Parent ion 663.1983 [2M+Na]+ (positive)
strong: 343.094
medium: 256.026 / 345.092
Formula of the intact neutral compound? C15H17ClN4O2
Which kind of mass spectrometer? Bruker timsTOF Pro 2
Which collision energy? 40 eV
CCS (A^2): 244.5
